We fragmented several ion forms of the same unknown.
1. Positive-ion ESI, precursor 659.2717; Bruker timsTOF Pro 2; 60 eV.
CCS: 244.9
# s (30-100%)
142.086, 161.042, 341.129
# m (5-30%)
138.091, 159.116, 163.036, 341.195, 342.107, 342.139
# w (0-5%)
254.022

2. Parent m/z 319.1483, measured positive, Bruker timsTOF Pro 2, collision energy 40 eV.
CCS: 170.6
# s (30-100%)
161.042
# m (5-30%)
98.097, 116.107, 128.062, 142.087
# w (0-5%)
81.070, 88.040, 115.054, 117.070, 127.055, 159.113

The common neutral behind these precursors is 318.1412 from 659.2717 as [2M+Na]+, 318.1410 from 319.1483 as [M+H]+.
Composition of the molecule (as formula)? C17H22N2O2S. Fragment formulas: from the [M+H]+ precursor, 161.042 C10H9S+, 142.087 C7H12NO2+, 116.107 C6H14NO+, 98.097 C6H12N+. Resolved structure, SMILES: CC(NC(=O)N1CCCC(CO)C1)c1csc2ccccc12. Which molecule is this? N-[1-(1-benzothiophen-3-yl)ethyl]-3-(hydroxymethyl)piperidine-1-carboxamide.
